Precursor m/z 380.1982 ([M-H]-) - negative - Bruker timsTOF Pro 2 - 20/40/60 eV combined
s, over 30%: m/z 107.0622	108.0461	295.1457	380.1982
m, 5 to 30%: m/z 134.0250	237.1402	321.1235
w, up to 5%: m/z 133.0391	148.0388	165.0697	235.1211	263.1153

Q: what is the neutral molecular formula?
C22H27N3O3
What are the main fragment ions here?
321.1235 C19H17N2O3-, 295.1457 C18H19N2O2-, 237.1402 C16H17N2-, 108.0461 C6H6NO-, 107.0622 C6H7N2-
Unsaturation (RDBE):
11
Identify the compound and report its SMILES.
CCCNC(=O)Nc1cccc(OCC(=O)NC2CCCc3ccccc32)c1
Compound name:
2-{3-[(propylcarbamoyl)amino]phenoxy}-N-(1,2,3,4-tetrahydronaphthalen-1-yl)acetamide
